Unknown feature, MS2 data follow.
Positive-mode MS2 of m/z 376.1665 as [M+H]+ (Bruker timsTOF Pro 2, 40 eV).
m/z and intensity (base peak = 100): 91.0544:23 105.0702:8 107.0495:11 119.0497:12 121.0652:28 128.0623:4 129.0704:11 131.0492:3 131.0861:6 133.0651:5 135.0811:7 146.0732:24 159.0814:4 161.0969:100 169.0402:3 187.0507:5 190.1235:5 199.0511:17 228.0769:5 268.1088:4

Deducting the [M+H]+ adduct from the precursor gives 376.1665 - 1.0073 = 375.1592 Da.
Mass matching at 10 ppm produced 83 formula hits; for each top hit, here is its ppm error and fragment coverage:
C19H22FN3O4 -0.6 ppm, 100%
C22H21N3O3 +2.5 ppm, 100%
C19H25ClF3NO +4.1 ppm, 99%
C18H25F3NO2P +4.6 ppm, 100%
Coverage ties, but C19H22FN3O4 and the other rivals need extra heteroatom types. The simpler C22H21N3O3 is right (+2.5 ppm; RDBE 14).
Fragment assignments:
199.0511 C11H7N2O2+, loss of C11H15NO
161.0969 C11H13O+, loss of C11H9N3O2
121.0652 C8H9O+, loss of C14H13N3O2
119.0497 C8H7O+, loss of C14H15N3O2
91.0544 C7H7+, loss of C15H15N3O3; benzyl/tropylium
Substructures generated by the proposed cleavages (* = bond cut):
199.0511 *Cc1nc2c(oc3ccccc32)c(=O)[nH]1
161.0969 *CCCC(*)c1ccc(OC)cc1
121.0652 *C(*)c1ccc(OC)cc1
119.0497 *C(*)c1ccc(OC)cc1
Correct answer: c12nc(CN3CCCC3c3ccc(OC)cc3)[nH]c(=O)c1oc1ccccc12 with formula C22H21N3O3
